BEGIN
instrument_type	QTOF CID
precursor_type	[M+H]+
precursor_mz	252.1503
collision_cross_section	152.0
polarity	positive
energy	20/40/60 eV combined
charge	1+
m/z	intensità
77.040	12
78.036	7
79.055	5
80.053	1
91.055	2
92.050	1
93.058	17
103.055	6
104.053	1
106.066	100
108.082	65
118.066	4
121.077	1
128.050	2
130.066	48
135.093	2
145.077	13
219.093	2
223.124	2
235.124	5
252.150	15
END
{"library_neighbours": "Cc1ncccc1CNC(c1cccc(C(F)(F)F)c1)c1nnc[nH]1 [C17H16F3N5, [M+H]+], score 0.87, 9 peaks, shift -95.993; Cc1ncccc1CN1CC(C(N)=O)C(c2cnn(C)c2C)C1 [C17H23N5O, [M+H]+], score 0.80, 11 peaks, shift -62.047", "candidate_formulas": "C16H17N3 (+3.1 ppm), C15H22ClN (-4.2 ppm), C10H19F2N3O2 (-6.0 ppm), C11H23FNO2P (-8.0 ppm), C12H23ClFNO (-8.7 ppm); 8 CHNOPSFCl formulas within 10 ppm", "formula": "C16H17N3", "neutral_losses": "H3N (ammonia) to 235.124", "smiles": "Cc1ncccc1CNCc1cc2ccccc2[nH]1"}
